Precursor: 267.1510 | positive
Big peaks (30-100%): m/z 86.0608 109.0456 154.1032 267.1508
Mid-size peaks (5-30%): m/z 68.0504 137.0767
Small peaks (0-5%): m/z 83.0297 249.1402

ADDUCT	[M+H]+
NEUTRAL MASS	266.1431
CANDIDATE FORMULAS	C11H20F2N2O3 (-1.8 ppm), C14H19FN2O2 (+2.5 ppm), C14H22N2OS (-5.9 ppm), C17H18N2O (+6.8 ppm); 12 CHNOPSFCl formulas within 10 ppm
FORMULA	C14H19FN2O2
FRAGMENTS	154.1032 C9H13FN+; 137.0767 C9H10F+; 109.0456 C7H6F+; 86.0608 C4H8NO+; 68.0504 C4H6N+
DIAGNOSTIC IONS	109.0456 = fluorobenzyl
SMILES	O=C(NC(C)Cc1ccccc1F)C1CC(O)CN1
INSTRUMENT	Bruker timsTOF Pro 2
COLLISION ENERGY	stepped 20/40/60 eV
CCS	159.3
